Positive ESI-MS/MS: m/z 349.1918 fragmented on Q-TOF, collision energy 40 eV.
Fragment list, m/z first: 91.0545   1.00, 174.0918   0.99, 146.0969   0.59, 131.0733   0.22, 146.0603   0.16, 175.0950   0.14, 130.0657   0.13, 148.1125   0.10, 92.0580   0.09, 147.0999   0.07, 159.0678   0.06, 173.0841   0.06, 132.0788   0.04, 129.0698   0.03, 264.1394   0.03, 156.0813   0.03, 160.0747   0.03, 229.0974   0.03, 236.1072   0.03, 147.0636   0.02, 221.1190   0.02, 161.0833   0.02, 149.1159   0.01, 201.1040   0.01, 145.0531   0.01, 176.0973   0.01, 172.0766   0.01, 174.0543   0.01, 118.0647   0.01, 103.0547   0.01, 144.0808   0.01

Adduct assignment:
[M+H]+
How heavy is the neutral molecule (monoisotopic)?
348.1838
What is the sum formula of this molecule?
C22H24N2O2
Rings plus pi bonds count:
12
Elucidated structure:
CCOc1cccc2[nH]cc(CC(=O)N(Cc3ccccc3)C3CC3)c12
